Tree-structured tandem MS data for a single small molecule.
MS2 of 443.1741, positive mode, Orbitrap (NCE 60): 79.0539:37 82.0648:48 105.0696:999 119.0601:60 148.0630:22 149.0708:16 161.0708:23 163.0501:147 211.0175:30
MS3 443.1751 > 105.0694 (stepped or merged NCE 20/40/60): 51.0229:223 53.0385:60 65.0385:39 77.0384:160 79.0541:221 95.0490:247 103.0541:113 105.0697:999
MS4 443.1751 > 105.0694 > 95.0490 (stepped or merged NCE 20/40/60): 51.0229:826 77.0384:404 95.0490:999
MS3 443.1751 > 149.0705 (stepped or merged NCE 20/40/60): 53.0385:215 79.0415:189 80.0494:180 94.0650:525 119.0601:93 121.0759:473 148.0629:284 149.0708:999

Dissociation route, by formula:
C22H27N4O4S+ -(C14H18N4O4S)-> C8H9+
C22H27N4O4S+ -(C14H18N2O3S)-> C8H9N2O+
Q: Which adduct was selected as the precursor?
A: [M+H]+
Q: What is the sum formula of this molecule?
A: C22H26N4O4S
Q: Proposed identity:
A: 1-{[5-(3-METHYL-1H-PYRAZOL-5-YL)FURAN-2-YL]SULFONYL}-N-[(3-METHYLPHENYL)METHYL]PIPERIDINE-4-CARBOXAMIDE
Q: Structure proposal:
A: Cc1cccc(CNC(=O)C2CCN(S(=O)(=O)c3ccc(-c4cc(C)[nH]n4)o3)CC2)c1
